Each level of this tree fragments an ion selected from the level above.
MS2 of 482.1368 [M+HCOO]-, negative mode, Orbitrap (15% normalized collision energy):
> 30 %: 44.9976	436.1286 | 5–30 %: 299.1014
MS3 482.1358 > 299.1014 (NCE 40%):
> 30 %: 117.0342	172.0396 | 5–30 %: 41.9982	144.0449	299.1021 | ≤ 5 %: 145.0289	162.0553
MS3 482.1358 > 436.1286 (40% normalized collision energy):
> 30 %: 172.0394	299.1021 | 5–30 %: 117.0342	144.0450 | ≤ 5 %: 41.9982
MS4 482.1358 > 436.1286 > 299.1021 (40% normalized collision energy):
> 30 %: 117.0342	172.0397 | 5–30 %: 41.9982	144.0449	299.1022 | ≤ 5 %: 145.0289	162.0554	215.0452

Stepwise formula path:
C24H21FN3O7- -(CH2O2)-> C23H19FN3O5-
Question: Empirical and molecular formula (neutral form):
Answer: C23H20FN3O5
Question: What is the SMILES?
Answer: O=C(Cn1c(=O)n(-c2ccc(F)cc2)c(=O)c2oc3ccccc3c21)NCC1CCCO1
